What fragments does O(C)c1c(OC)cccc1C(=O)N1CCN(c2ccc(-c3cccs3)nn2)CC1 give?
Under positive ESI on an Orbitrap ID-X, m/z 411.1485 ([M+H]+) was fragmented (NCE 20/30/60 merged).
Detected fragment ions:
above 30% of base peak: 165.054 [C9H9O3+] 411.149 [C21H23N4O3S+]
5-30%: 122.036 150.031
below 5%: 121.028 [C7H5O2+] 168.041
